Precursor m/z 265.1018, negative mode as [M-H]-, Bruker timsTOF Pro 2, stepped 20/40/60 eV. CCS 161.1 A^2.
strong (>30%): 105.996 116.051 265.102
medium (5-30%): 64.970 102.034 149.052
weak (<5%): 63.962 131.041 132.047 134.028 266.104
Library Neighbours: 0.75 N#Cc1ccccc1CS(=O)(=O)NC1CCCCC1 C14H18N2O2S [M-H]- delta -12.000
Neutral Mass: 266.1089
Candidate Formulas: C13H18N2O2S (+0.7 ppm), C11H23O3PS (-5.5 ppm), C9H18N2O7 (-8.7 ppm); 22 CHNOPSFCl formulas within 10 ppm
Formula: C13H18N2O2S
Groups: nitrile, sulfonamide, benzene ring
Smiles: CC(C)C(C)NS(=O)(=O)Cc1ccc(C#N)cc1
